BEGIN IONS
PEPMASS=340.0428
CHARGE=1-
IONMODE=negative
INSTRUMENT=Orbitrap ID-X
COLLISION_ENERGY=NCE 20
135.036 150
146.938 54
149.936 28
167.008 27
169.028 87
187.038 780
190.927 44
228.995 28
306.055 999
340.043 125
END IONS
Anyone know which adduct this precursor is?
[M-H]-
What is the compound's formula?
C13H13ClFN5OS
Canonical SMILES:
Cc1c(Cl)c(C(=O)NNC(=S)Nc2ccc(F)cc2)nn1C
